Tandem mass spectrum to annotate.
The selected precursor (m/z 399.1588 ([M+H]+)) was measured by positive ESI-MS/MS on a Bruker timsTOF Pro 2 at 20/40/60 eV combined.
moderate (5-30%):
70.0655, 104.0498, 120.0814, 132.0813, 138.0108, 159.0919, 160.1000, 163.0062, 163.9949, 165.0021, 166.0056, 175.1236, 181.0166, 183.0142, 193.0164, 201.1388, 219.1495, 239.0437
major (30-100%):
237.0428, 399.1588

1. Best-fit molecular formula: C21H23ClN4O2
2. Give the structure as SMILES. O=c1c2cc(Cl)ccc2ncn1CC(O)CN1CCN(c2ccccc2)CC1
